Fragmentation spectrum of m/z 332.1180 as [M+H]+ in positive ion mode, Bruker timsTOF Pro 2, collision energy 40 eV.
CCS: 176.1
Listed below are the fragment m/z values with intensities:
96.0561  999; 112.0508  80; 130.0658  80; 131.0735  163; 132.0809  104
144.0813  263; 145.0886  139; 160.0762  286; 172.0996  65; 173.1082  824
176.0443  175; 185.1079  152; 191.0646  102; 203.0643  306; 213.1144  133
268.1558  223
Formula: C15H17N5O2S
Smiles: Cc1cc(C)cc(-n2ccnc2S(=O)(=O)Cc2ncnn2C)c1
